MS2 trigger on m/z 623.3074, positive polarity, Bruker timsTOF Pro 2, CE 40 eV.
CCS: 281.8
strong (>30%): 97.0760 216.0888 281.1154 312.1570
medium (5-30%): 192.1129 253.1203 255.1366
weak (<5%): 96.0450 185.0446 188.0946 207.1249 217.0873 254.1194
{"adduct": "[2M+H]+", "formula": "C15H17N7O", "precursor_ion": "C30H35N14O2+", "rdbe": "11", "smiles": "c1nc(NC2CC(=O)N(C)C2c2cnn(C)c2C)cnc1C#N", "name": "5-{[(2S,3R)-2-(1,5-dimethyl-1H-pyrazol-4-yl)-1-methyl-5-oxopyrrolidin-3-yl]amino}pyrazine-2-carbonitrile"}
